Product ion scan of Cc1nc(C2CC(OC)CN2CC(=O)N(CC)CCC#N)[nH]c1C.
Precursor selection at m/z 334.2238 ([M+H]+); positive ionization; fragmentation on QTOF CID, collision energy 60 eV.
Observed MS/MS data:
MAJOR [> 30 %]	80.050 [C5H6N+], 97.077 [C5H9N2+], 147.092 [C9H11N2+]
MODERATE [5–30 %]	109.077 [C6H9N2+], 132.068 [C8H8N2+], 135.092 [C8H11N2+]
MINOR [≤ 5 %]	78.035 [C5H4N+], 84.045 [C4H6NO+], 86.061 [C4H8NO+], 108.045 [C6H6NO+], 111.093 [C6H11N2+], 112.076 [C6H10NO+], 123.092 [C7H11N2+], 131.061 [C8H7N2+], 134.084 [C8H10N2+], 149.108 [C9H13N2+]
CCS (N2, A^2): 177.2
